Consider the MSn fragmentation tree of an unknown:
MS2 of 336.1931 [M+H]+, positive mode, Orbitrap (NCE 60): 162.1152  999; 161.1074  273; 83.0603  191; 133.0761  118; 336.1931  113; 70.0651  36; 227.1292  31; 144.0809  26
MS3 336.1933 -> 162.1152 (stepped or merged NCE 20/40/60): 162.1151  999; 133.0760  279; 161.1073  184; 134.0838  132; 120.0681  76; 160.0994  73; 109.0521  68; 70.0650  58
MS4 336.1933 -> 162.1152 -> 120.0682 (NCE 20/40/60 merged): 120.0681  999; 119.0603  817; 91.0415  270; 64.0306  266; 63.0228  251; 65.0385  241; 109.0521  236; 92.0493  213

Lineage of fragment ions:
C18H22N7+ -(C8H8N5)-> C10H14N2+ -(C3H6)-> C7H8N2+
What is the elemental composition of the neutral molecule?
C18H21N7
Structure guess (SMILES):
Cc1nccn1-c1cc(NCc2ccnc(N3CCCC3)c2)ncn1
